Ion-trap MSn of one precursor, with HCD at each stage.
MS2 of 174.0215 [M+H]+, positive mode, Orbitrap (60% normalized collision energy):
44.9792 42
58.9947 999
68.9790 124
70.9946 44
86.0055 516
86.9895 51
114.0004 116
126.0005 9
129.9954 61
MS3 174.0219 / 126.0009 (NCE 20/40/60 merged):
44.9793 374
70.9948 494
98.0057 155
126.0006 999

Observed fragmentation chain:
C6H8NO3S+, minus CH4O2 gives C5H4NOS+
1. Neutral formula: C6H7NO3S
2. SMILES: COCc1ncsc1C(=O)O
